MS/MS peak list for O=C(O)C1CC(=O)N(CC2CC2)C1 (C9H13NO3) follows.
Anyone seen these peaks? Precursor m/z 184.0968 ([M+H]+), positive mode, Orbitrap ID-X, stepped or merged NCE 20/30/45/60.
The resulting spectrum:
42.034 -> 13 "C2H4N+"
55.054 -> 38 "C4H7+"
68.049 -> 11 "C4H6N+"
84.044 -> 12 "C4H6NO+"
84.080 -> 11 "C5H10N+"
130.050 -> 36 "C5H8NO3+"
142.050 -> 100 "C6H8NO3+"
184.097 -> 34 "C9H14NO3+"
